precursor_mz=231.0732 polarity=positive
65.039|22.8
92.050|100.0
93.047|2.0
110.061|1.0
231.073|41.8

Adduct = [M+H-H2O]+
Candidate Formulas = C8H16N4OS2 (-0.3 ppm), C13H10F2N2O (+1.5 ppm), C11H15F2O2P (-5.2 ppm), C12H15ClF2O (-5.9 ppm); 19 CHNOPSFCl formulas within 10 ppm
Formula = C13H10F2N2O
Smiles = O=C(NCc1ccccn1)c1ccc(F)cc1F
Instrument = Bruker timsTOF Pro 2
Collision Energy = stepped 20/40/60 eV
Ccs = 143.1
